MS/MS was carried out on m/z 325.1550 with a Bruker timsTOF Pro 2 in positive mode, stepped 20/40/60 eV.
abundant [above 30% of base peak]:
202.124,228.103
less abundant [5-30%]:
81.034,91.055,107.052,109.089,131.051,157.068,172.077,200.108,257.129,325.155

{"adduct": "[M+H]+", "formula": "C19H20N2O3", "smiles": "O=C(NCc1ccco1)N1CCCC2(C=Cc3ccccc3O2)C1"}
